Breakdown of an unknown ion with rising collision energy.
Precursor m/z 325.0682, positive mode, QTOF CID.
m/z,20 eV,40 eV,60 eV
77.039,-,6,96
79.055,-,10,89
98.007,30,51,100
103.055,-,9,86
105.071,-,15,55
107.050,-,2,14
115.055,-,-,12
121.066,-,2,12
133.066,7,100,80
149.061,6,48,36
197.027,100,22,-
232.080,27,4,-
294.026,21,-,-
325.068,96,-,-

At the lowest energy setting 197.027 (C9H9O3S+) is the base peak; at the highest, 98.007 (C4H4NS+) is.
Adduct:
[M+H]+
Q: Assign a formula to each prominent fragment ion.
294.026 C13H12NO3S2+, 197.027 C9H9O3S+, 133.066 C9H9O+, 121.066 C8H9O+, 115.055 C9H7+, 107.050 C7H7O+, 105.071 C8H9+, 103.055 C8H7+
Molecular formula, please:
C14H16N2O3S2
Predicted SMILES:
CC1Cc2cc(S(=O)(=O)N(C)Cc3nccs3)ccc2O1
Identify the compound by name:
N,2-dimethyl-N-[(1,3-thiazol-2-yl)methyl]-2,3-dihydro-1-benzofuran-5-sulfonamide
